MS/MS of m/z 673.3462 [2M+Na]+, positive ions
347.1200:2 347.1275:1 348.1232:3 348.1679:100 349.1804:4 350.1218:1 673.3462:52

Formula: C19H23N3O2
Precursor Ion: C38H46N6NaO4+
Instrument: Bruker timsTOF Pro 2
Collision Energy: 20 eV
Ccs: 241.5
